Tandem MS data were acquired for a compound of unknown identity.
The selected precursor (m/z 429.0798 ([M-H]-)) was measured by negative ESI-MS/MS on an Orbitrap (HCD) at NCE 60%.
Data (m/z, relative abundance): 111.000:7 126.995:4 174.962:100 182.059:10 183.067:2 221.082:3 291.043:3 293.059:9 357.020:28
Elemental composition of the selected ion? C20H18ClN4O3S-
Which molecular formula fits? C20H19ClN4O3S
Rings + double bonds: 13
Anyone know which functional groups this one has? methoxy; aniline nitrogen; benzene ring; aryl chloride
Q: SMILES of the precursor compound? COCCCn1c(N)c(S(=O)(=O)c2ccc(Cl)cc2)c2nc3ccccc3nc21
